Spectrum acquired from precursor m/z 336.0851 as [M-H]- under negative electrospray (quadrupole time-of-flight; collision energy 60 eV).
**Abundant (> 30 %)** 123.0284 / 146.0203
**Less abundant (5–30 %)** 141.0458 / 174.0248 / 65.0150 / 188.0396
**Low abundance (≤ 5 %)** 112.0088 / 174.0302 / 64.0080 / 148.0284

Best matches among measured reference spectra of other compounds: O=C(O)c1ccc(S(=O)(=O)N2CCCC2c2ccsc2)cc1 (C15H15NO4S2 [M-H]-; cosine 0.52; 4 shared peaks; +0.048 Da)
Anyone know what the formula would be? C15H19N3O2S2
Annotated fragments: 174.0248 C9H6N2S-, 112.0088 C4H4N2S-, 65.0150 C3HN2-
Tentative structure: Cc1nc(NC(=O)NC(C)CS(C)=O)sc1-c1ccccc1
